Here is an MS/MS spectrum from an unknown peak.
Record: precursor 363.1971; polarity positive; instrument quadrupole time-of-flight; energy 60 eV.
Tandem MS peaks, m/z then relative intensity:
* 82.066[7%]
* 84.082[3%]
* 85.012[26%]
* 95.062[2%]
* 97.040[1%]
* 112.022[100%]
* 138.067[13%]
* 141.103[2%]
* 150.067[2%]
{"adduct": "[M+H]+", "formula": "C17H26N6OS", "smiles": "O=C(Nc1cn(C)nc1C)N1CCC(CN(C)Cc2scnc2C)C1"}
